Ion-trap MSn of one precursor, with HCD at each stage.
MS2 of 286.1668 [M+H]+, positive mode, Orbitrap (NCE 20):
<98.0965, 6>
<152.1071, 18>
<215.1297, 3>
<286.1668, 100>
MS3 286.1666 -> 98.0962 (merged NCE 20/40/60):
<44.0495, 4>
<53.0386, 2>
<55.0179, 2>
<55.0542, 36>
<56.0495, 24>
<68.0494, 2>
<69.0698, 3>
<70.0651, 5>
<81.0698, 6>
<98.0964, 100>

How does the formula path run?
C15H20N5O+ -(C9H8N4O)-> C6H12N+
1. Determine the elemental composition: C15H19N5O
2. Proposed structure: C=CC(=O)N1CC(Nc2ncnc3[nH]ccc23)CCC1C
